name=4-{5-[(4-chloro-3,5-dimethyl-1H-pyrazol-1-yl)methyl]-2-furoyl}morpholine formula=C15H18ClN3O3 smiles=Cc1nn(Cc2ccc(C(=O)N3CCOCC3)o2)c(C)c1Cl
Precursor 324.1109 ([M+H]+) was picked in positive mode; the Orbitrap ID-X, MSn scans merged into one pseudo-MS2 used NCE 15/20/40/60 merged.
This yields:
MINOR [up to 5%] at m/z 114.0549 [C5H8NO2+].
MODERATE [5 to 30%] at m/z 42.0338 [C2H4N+] 45.0334 [C2H5O+] 53.0385 [C4H5+] 54.0337 [C3H4N+] 70.0286 [C3H4NO+] 79.0177 [C5H3O+] 151.0389 [C8H7O3+] 324.1110 [C15H19ClN3O3+].
MAJOR [over 30%] at m/z 81.0333 [C5H5O+] 166.0862 [C9H12NO2+] 194.0811 [C10H12NO3+].
